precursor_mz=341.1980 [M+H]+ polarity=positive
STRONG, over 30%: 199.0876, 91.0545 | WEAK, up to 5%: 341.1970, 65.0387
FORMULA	C19H24N4O2
FRAGMENTS	199.0876 C12H11N2O+, 91.0545 C7H7+
SMILES	Cc1c(C(=O)NC2CCC(=O)NC2(C)C)cnn1Cc1ccccc1
INSTRUMENT	Bruker timsTOF Pro 2
COLLISION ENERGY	stepped 20/40/60 eV
CCS	190.5
